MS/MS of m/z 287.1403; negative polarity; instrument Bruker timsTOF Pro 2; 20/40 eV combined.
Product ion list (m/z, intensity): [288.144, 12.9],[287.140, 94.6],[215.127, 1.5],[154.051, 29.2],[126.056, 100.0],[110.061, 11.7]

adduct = [M-H]-
formula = C16H20N2O3
smiles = O=C(O)C1CCCN1CC(=O)N1CCc2ccccc2C1
